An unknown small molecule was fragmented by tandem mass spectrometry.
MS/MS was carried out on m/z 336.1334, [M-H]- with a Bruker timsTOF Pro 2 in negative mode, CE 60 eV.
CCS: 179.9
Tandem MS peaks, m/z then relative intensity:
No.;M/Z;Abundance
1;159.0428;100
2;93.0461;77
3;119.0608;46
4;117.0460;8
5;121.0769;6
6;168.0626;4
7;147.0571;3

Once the [M-H]- adduct is accounted for, M = 336.1334 + 1.0073 = 337.1407 Da.
Of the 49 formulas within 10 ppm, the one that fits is C17H18F3N3O (+1.4 ppm, RDBE 9).
Annotated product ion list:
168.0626 C9H8F2N-, loss of C8H9FN2O
159.0428 C8H6F3-, loss of C9H11N3O
147.0571 C8H7N2O-, loss of C9H10F3N
121.0769 C7H9N2-, loss of C10H8F3NO
119.0608 C7H7N2-, loss of C10H10F3NO
117.0460 C7H5N2-, loss of C10H12F3NO
93.0461 C5H5N2-, loss of C12H12F3NO
Which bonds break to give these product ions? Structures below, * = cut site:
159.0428 *c1ccc(C(F)(F)F)cc1C
147.0571 *C(=O)C1CCCc2[nH]ncc21
121.0769 *C1CCCc2[nH]ncc21
119.0608 *C1CCCc2[nH]ncc21
The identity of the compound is Cc1cc(C(F)(F)F)ccc1CNC(=O)C1CCCc2[nH]ncc21, formula C17H18F3N3O.
